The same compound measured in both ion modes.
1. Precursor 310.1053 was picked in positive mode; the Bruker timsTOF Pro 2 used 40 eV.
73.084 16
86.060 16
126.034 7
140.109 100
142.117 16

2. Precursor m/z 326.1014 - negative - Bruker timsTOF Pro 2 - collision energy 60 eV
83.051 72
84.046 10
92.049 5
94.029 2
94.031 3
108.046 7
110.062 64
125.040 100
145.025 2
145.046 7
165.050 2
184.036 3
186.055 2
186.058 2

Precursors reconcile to 327.1086 from 310.1053 as [M+H-H2O]+, 327.1087 from 326.1014 as [M-H]-.
Top-ranked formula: C16H16F3NO3. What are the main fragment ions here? from the [M+H-H2O]+ precursor, 140.109 C8H14NO+, 86.060 C4H8NO+. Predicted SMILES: O=C(O)C1(C(=O)N2CCC(c3cccc(C(F)(F)F)c3)C2)CC1.
